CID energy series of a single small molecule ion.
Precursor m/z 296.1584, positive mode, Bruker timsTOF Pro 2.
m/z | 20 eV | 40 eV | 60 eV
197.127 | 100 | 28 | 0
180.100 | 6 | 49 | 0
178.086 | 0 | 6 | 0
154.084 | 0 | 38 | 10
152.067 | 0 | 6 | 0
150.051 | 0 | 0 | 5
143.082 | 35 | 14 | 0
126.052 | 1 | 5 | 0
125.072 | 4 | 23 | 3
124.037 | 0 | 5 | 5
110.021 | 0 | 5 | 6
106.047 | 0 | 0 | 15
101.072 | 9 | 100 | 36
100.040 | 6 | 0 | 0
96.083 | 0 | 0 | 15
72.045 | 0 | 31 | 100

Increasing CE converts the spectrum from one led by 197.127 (C8H16F3N2+) to one led by 72.045 (C3H6NO+).
1. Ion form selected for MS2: [M+H]+
2. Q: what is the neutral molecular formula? C12H20F3N3O2
3. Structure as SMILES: CC(=O)NCC(=O)N1CCN(CC(F)(F)F)CC1(C)C
4. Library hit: N-{2-[2,2-dimethyl-4-(2,2,2-trifluoroethyl)piperazin-1-yl]-2-oxoethyl}acetamide
